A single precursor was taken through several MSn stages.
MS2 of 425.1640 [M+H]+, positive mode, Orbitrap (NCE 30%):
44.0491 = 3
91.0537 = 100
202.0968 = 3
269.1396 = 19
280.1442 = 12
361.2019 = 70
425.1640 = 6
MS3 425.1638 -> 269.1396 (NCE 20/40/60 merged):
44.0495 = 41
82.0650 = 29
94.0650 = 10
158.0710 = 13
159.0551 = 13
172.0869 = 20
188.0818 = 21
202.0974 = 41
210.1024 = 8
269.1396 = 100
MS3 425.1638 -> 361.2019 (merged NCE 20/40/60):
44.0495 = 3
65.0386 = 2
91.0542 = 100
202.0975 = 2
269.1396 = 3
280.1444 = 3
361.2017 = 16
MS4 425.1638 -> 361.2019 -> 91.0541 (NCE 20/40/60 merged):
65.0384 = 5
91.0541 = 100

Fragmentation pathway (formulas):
C22H25N4O3S+ -(C7H8O2S)-> C15H17N4O+
Question: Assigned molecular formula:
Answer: C22H24N4O3S
Question: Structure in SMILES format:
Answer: N#Cc1cc2c(nc1N1CC3CN(S(=O)(=O)Cc4ccccc4)CC3C1)CCOC2
